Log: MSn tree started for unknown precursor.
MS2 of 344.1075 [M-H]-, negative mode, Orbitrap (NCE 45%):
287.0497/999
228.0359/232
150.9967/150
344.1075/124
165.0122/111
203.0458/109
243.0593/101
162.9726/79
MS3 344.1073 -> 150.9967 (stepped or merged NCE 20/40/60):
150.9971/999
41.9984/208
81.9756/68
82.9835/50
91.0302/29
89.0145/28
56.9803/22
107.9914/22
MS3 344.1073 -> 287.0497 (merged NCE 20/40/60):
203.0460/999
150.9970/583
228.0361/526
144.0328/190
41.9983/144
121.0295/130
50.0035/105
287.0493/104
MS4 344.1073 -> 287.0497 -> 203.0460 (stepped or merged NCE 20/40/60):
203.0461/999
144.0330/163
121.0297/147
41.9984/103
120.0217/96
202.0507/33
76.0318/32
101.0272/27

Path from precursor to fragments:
C17H18N3O3S- -(C11H15NO2)-> C6H3N2OS-
C17H18N3O3S- -(C3H7N)-> C14H11N2O3S-
Formula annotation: C17H19N3O3S. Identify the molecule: METHYL 4-({5-ETHYL-4H,5H,6H,7H-[1,3]THIAZOLO[5,4-C]PYRIDIN-2-YL}CARBAMOYL)BENZOATE. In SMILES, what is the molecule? CCN1CCc2nc(NC(=O)c3ccc(C(=O)OC)cc3)sc2C1.
